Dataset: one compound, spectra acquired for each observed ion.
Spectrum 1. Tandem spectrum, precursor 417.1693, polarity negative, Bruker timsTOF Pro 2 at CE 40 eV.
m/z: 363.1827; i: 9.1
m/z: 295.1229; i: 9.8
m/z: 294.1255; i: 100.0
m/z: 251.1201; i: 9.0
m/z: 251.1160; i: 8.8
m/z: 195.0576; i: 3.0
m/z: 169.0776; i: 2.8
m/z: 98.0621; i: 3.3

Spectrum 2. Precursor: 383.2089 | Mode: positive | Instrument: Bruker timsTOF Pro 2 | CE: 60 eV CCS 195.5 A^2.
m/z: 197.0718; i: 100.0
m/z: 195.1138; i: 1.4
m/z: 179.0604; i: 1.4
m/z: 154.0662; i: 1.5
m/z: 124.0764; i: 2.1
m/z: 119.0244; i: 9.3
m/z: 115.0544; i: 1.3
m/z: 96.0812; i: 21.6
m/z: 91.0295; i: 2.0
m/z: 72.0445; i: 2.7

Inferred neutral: 382.1999 from 417.1693 as [M+Cl]-; 382.2016 from 383.2089 as [M+H]+
1. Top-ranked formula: C21H26N4O3
2. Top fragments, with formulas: from the [M+Cl]- precursor, 363.1827 C21H23N4O2-; 294.1255 C17H16N3O2-; 98.0621 C5H8NO-
3. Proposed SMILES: OC1(CC(=O)N(C)C)CCCN(C(=O)Nc2ccnc(-c3ccccc3)c2)C1
